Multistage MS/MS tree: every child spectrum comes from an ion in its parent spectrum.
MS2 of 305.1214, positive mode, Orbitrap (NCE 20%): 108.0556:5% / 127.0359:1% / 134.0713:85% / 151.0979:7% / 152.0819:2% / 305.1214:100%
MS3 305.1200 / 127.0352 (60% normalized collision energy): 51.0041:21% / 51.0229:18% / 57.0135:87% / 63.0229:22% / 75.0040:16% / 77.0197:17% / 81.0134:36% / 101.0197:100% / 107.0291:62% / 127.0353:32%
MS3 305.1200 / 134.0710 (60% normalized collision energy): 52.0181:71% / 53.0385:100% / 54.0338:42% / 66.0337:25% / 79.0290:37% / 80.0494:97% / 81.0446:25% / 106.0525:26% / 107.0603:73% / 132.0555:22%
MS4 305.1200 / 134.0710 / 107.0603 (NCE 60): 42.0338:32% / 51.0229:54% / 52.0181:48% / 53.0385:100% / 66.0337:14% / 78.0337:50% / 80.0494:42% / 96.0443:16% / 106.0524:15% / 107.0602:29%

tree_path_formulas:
C15H15F2N4O+, minus C8H10N4O gives C7H5F2+
C15H15F2N4O+, minus C8H7F2NO gives C7H8N3+, minus CHN gives C6H7N2+
- How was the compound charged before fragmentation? [M+H]+
- State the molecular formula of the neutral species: C15H14F2N4O
- Output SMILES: O=C(Cc1ccc(F)cc1F)NC1CN(c2cnccn2)C1
